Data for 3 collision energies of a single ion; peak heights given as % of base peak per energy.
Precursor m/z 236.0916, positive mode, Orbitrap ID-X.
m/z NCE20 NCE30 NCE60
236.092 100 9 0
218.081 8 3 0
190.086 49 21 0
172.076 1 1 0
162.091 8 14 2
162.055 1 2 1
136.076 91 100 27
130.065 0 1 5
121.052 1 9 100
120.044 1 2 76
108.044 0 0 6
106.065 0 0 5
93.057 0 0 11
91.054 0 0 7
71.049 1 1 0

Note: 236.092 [C12H14NO4+] is the top peak at low CE, replaced by 121.052 [C7H7NO+] once the energy is high.
Ionization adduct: [M+H]+
Main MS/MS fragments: 190.086 C11H12NO2+, 162.091 C10H12NO+, 136.076 C8H10NO+, 121.052 C7H7NO+, 120.044 C7H6NO+, 93.057 C6H7N+
Composition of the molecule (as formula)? C12H13NO4
Connectivity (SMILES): COc1ccccc1N1CC(C(=O)O)CC1=O
